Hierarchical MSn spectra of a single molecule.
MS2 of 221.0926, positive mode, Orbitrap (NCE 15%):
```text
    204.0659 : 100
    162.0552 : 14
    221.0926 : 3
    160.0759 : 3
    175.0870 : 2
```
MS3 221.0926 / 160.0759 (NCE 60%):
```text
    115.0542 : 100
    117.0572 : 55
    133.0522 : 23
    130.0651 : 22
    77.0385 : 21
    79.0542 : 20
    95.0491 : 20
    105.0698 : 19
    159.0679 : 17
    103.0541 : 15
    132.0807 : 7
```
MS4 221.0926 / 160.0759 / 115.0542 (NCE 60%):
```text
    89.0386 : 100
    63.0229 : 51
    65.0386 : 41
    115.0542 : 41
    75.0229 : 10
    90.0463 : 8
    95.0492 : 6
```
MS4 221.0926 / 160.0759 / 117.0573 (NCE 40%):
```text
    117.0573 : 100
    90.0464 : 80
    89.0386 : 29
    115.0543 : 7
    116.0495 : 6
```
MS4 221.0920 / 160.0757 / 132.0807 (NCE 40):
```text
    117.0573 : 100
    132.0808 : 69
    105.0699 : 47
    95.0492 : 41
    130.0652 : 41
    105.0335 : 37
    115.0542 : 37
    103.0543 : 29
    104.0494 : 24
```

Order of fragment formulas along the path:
C11H13N2O3+, minus CH3NO2 gives C10H10NO+, minus CH3NO gives C9H7+
C11H13N2O3+, minus CH3NO2 gives C10H10NO+, minus C2H3O gives C8H7N+
C11H13N2O3+, minus CH3NO2 gives C10H10NO+, minus CO gives C9H10N+
- Which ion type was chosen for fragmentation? [M+H]+
- Elemental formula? C11H12N2O3
- Write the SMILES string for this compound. NC(Cc1c[nH]c2ccc(O)cc12)C(=O)O
- Identify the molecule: 5-hydroxy-L-tryptophan
- Has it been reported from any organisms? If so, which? Homo sapiens
